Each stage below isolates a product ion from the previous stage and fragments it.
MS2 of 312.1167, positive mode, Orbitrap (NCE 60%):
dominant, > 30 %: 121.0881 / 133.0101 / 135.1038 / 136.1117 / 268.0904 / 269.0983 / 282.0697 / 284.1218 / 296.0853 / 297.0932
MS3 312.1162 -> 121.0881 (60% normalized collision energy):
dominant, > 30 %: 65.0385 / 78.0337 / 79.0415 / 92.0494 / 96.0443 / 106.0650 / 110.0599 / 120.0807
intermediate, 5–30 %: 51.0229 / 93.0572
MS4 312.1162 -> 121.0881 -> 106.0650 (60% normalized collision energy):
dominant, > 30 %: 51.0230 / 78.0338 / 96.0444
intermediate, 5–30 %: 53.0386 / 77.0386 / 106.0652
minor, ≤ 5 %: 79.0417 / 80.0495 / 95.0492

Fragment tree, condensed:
C17H18N3OS+ -(C9H7N2OS)-> C8H11N+ -(CH3)-> C7H8N+
Q: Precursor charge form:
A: [M+H]+
Q: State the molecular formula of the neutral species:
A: C17H17N3OS
Q: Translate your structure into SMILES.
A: CC(C)(C)c1cc(C(=O)Nc2nc3ccccc3s2)ccn1
